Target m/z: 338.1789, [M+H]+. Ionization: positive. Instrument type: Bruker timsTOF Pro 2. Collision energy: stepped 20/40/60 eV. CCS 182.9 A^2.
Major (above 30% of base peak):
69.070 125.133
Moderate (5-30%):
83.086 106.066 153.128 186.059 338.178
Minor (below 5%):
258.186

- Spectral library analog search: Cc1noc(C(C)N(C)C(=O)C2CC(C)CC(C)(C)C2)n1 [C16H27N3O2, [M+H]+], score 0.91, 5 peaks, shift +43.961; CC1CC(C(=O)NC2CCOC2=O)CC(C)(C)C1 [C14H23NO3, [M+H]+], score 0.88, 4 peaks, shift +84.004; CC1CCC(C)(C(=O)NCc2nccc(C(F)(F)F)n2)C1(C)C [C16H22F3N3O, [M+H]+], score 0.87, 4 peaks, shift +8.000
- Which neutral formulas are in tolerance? C18H27NO3S (+1.4 ppm), C11H24FN7O2S (+5.9 ppm), C14H27NO8 (-6.1 ppm), C17H30Cl2FN (-6.9 ppm), C13H25F2N5OS (-9.4 ppm); 30 CHNOPSFCl formulas within 10 ppm
- What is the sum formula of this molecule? C18H27NO3S
- Connectivity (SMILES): CC1CC(C(=O)Nc2ccccc2CS(C)(=O)=O)CC(C)(C)C1
